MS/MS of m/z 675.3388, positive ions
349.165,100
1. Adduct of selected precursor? [2M+Na]+
2. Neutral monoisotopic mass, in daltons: 326.1743
3. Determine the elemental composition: C18H22N4O2
4. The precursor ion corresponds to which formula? C36H44N8NaO4+
5. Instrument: Bruker timsTOF Pro 2
6. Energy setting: 60 eV
7. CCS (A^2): 272.2
